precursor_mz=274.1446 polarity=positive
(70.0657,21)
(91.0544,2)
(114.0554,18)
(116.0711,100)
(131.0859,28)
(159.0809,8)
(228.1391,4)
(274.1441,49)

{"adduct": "[M+H]+", "formula": "C16H19NO3", "groups": "carboxylic acid; amide; benzene ring; pyrrolidine", "smiles": "O=C(CC(C=C)c1ccccc1)N1CCCC1C(=O)O", "instrument": "Bruker timsTOF Pro 2", "collision_energy": "20 eV", "ccs": "162.2"}
